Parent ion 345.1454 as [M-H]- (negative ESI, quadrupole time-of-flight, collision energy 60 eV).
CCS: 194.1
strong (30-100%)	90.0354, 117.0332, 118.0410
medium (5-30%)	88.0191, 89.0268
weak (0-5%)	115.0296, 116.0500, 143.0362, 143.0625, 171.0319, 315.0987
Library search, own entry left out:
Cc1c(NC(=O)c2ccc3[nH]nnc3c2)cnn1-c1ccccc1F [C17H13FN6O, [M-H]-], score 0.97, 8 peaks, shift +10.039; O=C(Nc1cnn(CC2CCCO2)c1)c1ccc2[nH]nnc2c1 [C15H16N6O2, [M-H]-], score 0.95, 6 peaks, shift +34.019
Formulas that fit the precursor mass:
C10H24ClFN6O4 (-1.4 ppm), C11H22N8O3S (-2.5 ppm), C19H18N6O (-4.4 ppm), C14H23F5N2S (+7.1 ppm), C21H24ClFO (+7.8 ppm); 68 CHNOPSFCl formulas within 10 ppm
Which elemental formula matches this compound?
C19H18N6O
Can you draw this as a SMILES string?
CCc1c(NC(=O)c2ccc3[nH]nnc3c2)cnn1-c1ccccc1C
